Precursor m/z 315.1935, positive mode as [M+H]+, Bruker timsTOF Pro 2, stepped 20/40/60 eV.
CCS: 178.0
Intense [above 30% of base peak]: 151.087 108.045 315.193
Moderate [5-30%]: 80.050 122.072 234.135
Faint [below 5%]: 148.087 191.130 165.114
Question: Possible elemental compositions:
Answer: C16H22N6O (+2.3 ppm), C10H24F2N6O3 (-5.0 ppm), C21H24F2 (+5.1 ppm), C18H28F2S (-5.6 ppm), C15H26N2O5 (+6.5 ppm); 24 CHNOPSFCl formulas within 10 ppm
Question: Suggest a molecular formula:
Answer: C16H22N6O
Question: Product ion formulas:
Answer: 234.135 C11H16N5O+; 151.087 C8H11N2O+; 148.087 C8H10N3+; 122.072 C6H8N3+; 108.045 C6H6NO+; 80.050 C5H6N+
Question: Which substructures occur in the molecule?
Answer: amide; tertiary amine; piperazine; pyrimidine
Question: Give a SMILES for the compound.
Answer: Cn1cccc1C(=O)NCCN1CCN(c2ncccn2)CC1
